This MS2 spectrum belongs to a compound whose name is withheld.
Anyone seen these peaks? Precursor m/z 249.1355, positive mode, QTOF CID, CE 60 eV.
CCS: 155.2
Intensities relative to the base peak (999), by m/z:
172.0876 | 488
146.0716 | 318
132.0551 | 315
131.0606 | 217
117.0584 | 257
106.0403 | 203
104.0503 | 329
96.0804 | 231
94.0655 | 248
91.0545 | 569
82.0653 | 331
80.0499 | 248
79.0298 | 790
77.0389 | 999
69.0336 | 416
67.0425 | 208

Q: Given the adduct [M+H]+, what is the neutral mass? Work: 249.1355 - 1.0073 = 248.1282 Da.
Formula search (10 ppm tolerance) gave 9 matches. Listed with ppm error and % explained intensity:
C9H17FN4O3 -1.0 ppm, 39%
C10H21N2O3P -3.0 ppm, 37%
C12H16N4O2 +3.6 ppm, 100%
C7H17ClN8 +7.1 ppm, 27%
Since C12H16N4O2 explains more fragment intensity than any rival, it was chosen (+3.6 ppm, RDBE 7).
Explained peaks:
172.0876 C10H10N3+, loss of C2H7NO2
146.0716 C8H8N3+, loss of C4H9NO2
91.0545 C7H7+, loss of C5H10N4O2
82.0653 C5H8N+, loss of C7H9N3O2
79.0298 C4H3N2+, loss of C8H14N2O2
77.0389 C6H5+, loss of C6H12N4O2
69.0336 C4H5O+, loss of C8H12N4O
Output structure NC(=O)c1ccc(N2CCCC3OCCC32)nn1, formula C12H16N4O2.
Stereoisomers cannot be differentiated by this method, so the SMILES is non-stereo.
